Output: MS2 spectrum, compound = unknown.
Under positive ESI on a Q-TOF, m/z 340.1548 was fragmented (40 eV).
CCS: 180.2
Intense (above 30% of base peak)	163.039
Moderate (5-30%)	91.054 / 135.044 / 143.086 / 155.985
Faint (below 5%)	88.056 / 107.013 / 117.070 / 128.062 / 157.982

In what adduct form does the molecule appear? [M+H]+
Formula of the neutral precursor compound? C20H21NO4
Molecular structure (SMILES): O=C(c1ccc2c(c1)OCCO2)N1CC(O)C(Cc2ccccc2)C1
